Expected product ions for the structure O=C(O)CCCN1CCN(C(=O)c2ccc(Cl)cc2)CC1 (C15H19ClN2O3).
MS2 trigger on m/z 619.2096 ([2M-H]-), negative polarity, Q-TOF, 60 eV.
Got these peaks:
309.101 100 C15H18ClN2O3-
223.065 12 C11H12ClN2O-
265.112 12 C14H18ClN2O-
111.000 10 C6H4Cl-
249.080 10 C13H14ClN2O-
154.007 2 C7H5ClNO-
